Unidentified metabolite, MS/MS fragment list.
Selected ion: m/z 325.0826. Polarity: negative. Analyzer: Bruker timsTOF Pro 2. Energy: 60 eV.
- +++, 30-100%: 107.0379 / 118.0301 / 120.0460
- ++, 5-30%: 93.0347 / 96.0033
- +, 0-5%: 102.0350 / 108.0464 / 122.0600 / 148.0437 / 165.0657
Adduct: [M-H]-
Neutral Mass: 326.0901
Precursor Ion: C15H15F2N2O2S-
Fragments: 120.0460 C7H6NO-; 118.0301 C7H4NO-; 107.0379 C6H5NO-
Formula: C15H16F2N2O2S
Groups: amide; aniline nitrogen; benzene ring; thiophene
Smiles: O=C(CNc1ccccc1OC(F)F)NCCc1cccs1
